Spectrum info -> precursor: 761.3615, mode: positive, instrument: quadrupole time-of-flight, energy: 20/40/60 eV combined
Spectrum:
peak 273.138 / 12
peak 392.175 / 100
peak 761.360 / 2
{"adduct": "[2M+Na]+", "formula": "C21H24FN3O2", "fragments": "392.175 C21H24FN3NaO2+; 273.138 C14H19FN2NaO+", "smiles": "CN(Cc1cccc(F)c1)C(=O)C1CCN(C(=O)Nc2ccccc2)CC1"}
